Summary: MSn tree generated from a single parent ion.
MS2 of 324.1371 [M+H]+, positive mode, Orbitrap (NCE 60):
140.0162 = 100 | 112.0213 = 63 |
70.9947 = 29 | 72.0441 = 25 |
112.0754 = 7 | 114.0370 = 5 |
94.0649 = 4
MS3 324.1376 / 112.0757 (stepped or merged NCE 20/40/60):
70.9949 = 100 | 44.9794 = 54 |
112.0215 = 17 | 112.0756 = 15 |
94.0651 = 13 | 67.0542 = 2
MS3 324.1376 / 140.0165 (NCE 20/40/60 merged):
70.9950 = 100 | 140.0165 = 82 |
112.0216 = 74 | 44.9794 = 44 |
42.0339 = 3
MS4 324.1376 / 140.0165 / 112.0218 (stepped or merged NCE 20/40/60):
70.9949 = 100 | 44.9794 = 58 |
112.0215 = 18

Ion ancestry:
C15H22N3O3S+, minus C9H12N2O2S gives C6H10NO+
C15H22N3O3S+, minus C9H16N2O2 gives C6H6NOS+, minus CO gives C5H6NS+
Composition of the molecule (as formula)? C15H21N3O3S. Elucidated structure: Cc1nc(C)c(C(=O)N2C(C(=O)N(C)C)CC3OCCC32)s1.
